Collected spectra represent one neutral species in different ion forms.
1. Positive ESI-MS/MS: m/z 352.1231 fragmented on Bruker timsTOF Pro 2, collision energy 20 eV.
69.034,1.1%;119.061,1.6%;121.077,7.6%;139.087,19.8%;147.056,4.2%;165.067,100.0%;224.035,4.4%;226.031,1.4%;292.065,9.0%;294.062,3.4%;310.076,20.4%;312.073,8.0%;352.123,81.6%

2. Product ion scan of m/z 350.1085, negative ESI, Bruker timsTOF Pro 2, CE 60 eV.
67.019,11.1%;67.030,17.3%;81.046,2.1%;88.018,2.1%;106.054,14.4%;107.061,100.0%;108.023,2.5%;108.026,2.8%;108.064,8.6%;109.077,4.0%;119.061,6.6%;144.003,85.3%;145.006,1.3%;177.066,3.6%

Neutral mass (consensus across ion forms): 351.1158 from 352.1231 as [M+H]+, 351.1158 from 350.1085 as [M-H]-
Formula	C17H19ClFN3O2
Fragments	from the [M+H]+ precursor, 310.076 C14H14ClFN3O2+, 292.065 C14H12ClFN3O+, 165.067 C8H9N2O2+
Smiles	CC(C)n1nccc1C1OCCC1C(=O)Nc1ccc(F)c(Cl)c1
